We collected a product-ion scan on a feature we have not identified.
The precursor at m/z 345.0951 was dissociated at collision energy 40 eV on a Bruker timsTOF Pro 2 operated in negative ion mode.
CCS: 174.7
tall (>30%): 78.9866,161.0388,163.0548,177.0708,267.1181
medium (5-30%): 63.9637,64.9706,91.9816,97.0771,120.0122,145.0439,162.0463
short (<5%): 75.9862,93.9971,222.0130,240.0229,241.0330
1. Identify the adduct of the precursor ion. [M-H]-
2. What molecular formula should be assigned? C14H22N2O4S2
3. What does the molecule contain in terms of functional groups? sulfonamide; benzene ring; piperidine
4. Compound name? N-(1-methanesulfonylpiperidin-3-yl)-1-(2-methylphenyl)methanesulfonamide
5. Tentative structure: Cc1ccccc1CS(=O)(=O)NC1CCCN(S(C)(=O)=O)C1
